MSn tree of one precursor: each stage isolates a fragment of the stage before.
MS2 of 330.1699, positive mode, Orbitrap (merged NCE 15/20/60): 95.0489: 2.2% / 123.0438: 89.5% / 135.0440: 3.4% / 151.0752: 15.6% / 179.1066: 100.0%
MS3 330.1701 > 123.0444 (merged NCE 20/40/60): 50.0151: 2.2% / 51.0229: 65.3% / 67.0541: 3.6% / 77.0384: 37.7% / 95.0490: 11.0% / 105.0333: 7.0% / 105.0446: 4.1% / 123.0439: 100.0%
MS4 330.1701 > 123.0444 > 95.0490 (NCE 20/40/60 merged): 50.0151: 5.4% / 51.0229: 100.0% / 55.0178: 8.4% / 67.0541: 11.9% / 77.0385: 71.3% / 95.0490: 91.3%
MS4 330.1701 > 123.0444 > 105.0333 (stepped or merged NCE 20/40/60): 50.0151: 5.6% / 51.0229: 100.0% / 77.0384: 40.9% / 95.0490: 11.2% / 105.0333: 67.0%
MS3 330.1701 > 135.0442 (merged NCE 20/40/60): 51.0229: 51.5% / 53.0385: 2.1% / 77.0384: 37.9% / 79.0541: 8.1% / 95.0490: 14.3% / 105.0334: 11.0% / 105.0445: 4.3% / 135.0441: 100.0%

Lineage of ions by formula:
C19H24NO4+ -(C12H17NO2)-> C7H7O2+ -(CO)-> C6H7O+
C19H24NO4+ -(C12H17NO2)-> C7H7O2+ -(H2O)-> C7H5O+
C19H24NO4+ -(C11H17NO2)-> C8H7O2+
1. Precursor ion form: [M+H]+
2. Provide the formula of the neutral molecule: C19H23NO4
3. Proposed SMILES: CCOc1ccc(CNCc2ccc3c(c2)OCO3)cc1OCC
